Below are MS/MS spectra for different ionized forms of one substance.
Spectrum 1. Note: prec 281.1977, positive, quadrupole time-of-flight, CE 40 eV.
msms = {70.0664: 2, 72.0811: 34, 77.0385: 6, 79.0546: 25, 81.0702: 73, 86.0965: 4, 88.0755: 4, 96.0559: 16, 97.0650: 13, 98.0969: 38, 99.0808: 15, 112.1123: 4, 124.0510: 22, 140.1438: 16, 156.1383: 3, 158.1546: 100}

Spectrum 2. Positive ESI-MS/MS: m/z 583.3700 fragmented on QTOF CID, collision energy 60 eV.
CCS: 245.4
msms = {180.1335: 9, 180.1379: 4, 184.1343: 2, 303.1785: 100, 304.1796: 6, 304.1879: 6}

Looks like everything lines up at 280.1904 from 281.1977 as [M+H]+; 280.1904 from 583.3700 as [2M+Na]+ neutral.
Q: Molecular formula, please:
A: C14H24N4O2
Q: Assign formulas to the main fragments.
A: from the [M+H]+ precursor, 158.1546 C9H20NO+, 98.0969 C6H12N+, 81.0702 C6H9+, 79.0546 C6H7+, 72.0811 C4H10N+
Q: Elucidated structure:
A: CCCN(CC1CCCCO1)C(=O)Nc1cnn(C)c1
Q: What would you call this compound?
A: 3-(1-methyl-1H-pyrazol-4-yl)-1-[(oxan-2-yl)methyl]-1-propylurea
